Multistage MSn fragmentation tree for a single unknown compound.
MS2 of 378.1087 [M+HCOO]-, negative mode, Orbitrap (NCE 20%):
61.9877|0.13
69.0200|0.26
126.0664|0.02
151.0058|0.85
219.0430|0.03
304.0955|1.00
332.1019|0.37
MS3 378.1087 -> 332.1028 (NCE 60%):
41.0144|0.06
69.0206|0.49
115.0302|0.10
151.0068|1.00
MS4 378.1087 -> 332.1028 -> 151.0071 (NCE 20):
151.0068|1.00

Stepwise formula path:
C15H17ClN7O3- -(CH2O2)-> C14H15ClN7O- -(C7H11N5O)-> C7H4ClN2-
{"formula": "C14H16ClN7O", "smiles": "O=C(CCCn1cnnn1)NCCn1cnc2cc(Cl)ccc21"}
